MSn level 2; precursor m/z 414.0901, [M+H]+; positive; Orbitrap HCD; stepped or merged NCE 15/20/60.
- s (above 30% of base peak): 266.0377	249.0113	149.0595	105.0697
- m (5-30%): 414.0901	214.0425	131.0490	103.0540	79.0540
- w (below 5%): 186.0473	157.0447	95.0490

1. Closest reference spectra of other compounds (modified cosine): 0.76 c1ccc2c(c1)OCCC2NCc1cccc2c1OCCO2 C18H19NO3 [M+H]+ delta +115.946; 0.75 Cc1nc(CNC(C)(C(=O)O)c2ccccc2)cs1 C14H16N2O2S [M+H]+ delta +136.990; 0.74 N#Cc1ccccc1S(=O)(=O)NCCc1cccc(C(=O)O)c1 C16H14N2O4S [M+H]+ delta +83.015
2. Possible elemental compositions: C14H27Cl2F2NO2S2 (0.0 ppm), C18H22Cl2N3O2P (+0.4 ppm), C22H17ClFNO4 (-0.5 ppm), C15H16F5N3O3S (-1.0 ppm), C16H20N3O6PS (+4.3 ppm); 115 CHNOPSFCl formulas within 5 ppm
3. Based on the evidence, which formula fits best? C22H17ClFNO4
4. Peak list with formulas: 266.0377 C13H10ClFNO2+, 249.0113 C13H7ClFO2+, 105.0697 C8H9+
5. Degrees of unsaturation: 14
6. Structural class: Benzenoids > Benzene and substituted derivatives > Benzoic acids and derivatives
7. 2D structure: OC(=O)c1ccc(C(C)NC(=O)c2cc(Cl)ccc2Oc2ccc(F)cc2)cc1
